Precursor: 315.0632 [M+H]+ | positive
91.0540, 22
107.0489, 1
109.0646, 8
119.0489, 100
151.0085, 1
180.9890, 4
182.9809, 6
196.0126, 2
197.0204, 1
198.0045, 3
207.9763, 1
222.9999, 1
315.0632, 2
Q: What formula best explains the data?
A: C16H14N2OS2
Q: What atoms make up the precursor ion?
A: C16H15N2OS2+
Q: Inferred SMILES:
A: CSc1nc2ccc(NC(=O)c3ccccc3C)cc2s1
Q: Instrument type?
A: Orbitrap ID-X
Q: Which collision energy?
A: 60% (normalized)
